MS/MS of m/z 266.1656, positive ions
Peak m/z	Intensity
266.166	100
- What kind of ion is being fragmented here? [M+H]+
- Monoisotopic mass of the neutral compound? 265.1579
- Formula: C17H19N3
- Instrument: Orbitrap ID-X
- Collision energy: NCE 20
